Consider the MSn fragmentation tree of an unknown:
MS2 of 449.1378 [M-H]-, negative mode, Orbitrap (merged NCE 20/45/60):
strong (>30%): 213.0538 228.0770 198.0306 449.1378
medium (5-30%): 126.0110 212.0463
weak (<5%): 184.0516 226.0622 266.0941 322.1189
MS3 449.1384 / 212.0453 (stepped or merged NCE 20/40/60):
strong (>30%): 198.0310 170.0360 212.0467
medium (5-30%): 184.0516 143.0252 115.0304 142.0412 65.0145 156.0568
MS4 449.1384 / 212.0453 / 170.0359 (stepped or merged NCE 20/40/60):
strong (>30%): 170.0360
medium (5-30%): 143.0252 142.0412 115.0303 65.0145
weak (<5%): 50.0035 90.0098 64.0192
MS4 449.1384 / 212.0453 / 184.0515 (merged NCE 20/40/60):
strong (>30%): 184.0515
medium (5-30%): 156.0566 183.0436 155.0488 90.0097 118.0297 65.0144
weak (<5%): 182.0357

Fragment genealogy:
C24H22ClN4O3-, minus C13H16ClNO gives C11H6N3O2-, minus C2H2O gives C9H4N3O-
C24H22ClN4O3-, minus C13H16ClNO gives C11H6N3O2-, minus CO gives C10H6N3O-
Formula	C24H23ClN4O3
Smiles	C(#N)c1cnc2cc(OC)c(OC)cc2c1N1CCC(C(=O)Nc2cccc(Cl)c2)CC1
Name	N-(3-CHLOROPHENYL)-1-(3-CYANO-6,7-DIMETHOXYQUINOLIN-4-YL)PIPERIDINE-4-CARBOXAMIDE
